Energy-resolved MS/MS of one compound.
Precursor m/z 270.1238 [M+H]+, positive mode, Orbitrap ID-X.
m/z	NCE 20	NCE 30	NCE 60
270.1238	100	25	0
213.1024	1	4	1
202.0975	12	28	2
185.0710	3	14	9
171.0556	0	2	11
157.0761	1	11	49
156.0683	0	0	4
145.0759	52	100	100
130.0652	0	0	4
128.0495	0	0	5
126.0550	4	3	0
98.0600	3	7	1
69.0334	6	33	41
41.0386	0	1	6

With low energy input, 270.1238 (C15H16N3O2+) is the prominent product ion; with high energy input, 145.0759 (C9H9N2+) is.
fragments	202.0975 C11H12N3O+; 185.0710 C11H9N2O+; 171.0556 C10H7N2O+; 157.0761 C10H9N2+; 145.0759 C9H9N2+; 69.0334 C4H5O+
formula	C15H15N3O2
smiles	O=C(CNC(=O)C1CC1)Nc1cccc2ncccc12
